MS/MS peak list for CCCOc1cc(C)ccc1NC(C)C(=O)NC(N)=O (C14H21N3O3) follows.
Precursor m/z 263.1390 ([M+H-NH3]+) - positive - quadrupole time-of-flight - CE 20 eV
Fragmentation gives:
strong (>30%): 165.1156 [C10H15NO+] 192.1390 [C12H18NO+]
medium (5-30%): 123.0684 [C7H9NO+] 150.0921 [C9H12NO+]
weak (<5%): 163.1001 [C10H13NO+] 221.0934 [C11H13N2O3+]
CCS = 161.4
